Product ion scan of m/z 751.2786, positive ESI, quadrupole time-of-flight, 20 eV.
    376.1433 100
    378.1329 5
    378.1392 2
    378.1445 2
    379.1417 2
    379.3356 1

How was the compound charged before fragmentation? [2M+H]+
Give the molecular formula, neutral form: C17H21N5O3S
